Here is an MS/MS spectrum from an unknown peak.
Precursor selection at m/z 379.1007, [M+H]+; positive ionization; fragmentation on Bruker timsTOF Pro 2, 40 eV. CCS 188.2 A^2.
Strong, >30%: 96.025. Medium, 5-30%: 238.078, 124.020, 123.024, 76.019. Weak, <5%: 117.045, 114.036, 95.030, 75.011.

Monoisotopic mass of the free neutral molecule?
378.0928
Precursor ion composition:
C20H13F2N4O2+
Main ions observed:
238.078 C14H9FN3+, 123.024 C7H4FO+
Peak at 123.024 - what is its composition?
C7H4FO+
What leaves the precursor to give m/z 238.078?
C6H4FNO2
Give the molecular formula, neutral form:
C20H12F2N4O2
Structural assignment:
O=C(Nc1cccc(-c2noc(-c3ncccc3F)n2)c1)c1ccccc1F
